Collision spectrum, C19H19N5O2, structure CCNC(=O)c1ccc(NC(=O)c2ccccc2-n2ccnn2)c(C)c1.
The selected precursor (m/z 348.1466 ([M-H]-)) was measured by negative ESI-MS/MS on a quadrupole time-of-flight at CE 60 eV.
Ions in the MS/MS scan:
{"peaks": [[130.0661,100,"C9H8N-"],[232.0639,47],[231.0929,32],[145.0407,30,"C8H5N2O-"],[230.0850,29],[233.0718,29,"C15H9N2O-"],[129.0577,22,"C9H7N-"],[159.0571,15,"C9H7N2O-"],[116.0504,14,"C8H6N-"],[205.0902,13],[206.0968,13],[158.0482,12]]}
Ion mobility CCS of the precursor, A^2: 191.6
